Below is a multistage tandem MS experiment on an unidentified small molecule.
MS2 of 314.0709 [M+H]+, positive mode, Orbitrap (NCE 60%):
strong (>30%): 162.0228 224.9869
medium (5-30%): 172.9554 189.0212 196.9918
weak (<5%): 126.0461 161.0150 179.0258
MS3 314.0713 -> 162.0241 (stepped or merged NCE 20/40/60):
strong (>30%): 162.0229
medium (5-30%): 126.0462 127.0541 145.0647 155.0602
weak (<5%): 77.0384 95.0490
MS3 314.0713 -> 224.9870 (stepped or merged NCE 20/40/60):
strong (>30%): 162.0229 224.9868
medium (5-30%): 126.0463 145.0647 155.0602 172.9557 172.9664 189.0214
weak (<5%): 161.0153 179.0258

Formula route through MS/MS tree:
C15H18Cl2NO2+ -(C5H11ClNO2)-> C10H7Cl+
C15H18Cl2NO2+ -(C4H11NO)-> C11H7Cl2O+
formula	C15H17Cl2NO2
smiles	CC(C)(CO)NCc1ccc(-c2ccc(Cl)cc2Cl)o1
